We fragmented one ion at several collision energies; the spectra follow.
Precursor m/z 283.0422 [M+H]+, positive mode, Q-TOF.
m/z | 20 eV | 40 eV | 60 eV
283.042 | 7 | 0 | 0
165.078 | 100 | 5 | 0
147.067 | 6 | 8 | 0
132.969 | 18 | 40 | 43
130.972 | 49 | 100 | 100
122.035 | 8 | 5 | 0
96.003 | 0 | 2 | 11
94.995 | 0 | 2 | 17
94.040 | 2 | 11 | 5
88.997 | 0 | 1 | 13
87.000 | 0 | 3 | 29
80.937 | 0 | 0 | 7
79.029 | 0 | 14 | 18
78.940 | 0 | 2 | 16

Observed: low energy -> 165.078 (C7H9N4O+) base peak; high energy -> 130.972 (C5H4ClS+) base peak.
1. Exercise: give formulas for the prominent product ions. 165.078 C7H9N4O+, 130.972 C5H4ClS+, 96.003 C5H4S+, 94.995 C5H3S+, 94.040 C4H4N3+, 79.029 C4H3N2+
2. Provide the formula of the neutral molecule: C11H11ClN4OS
3. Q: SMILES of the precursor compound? CN(Cc1ccc(Cl)s1)C(=O)c1nccnc1N
4. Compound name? 3-amino-N-[(5-chlorothiophen-2-yl)methyl]-N-methylpyrazine-2-carboxamide
